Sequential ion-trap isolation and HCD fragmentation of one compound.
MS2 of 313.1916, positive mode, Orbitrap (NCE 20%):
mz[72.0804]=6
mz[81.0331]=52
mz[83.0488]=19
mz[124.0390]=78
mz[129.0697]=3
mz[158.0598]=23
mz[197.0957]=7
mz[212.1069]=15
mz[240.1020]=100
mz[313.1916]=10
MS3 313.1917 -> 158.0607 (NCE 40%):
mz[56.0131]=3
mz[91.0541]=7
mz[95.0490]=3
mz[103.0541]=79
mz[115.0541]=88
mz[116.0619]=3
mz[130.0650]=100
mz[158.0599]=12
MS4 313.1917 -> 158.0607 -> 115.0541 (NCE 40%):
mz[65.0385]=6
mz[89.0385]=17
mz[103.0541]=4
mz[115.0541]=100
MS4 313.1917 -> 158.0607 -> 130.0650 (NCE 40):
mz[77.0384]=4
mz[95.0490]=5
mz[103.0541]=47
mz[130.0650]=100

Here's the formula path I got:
C19H25N2O2+ -(C9H17NO)-> C10H8NO+ -(CHNO)-> C9H7+
C19H25N2O2+ -(C9H17NO)-> C10H8NO+ -(CO)-> C9H8N+
adduct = [M+H]+
formula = C19H24N2O2
smiles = c12ccccc1CC(NC(=O)c1ccc(CN(CC)CC)o1)C2
